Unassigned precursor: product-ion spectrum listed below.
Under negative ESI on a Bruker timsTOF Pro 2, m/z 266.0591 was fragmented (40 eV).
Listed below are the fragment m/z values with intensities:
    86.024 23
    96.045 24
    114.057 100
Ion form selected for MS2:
[M-H]-
Which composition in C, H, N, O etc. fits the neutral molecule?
C13H14ClNO3
Name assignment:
1-[2-(2-chlorophenyl)acetamido]cyclobutane-1-carboxylic acid
Propose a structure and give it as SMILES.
O=C(Cc1ccccc1Cl)NC1(C(=O)O)CCC1
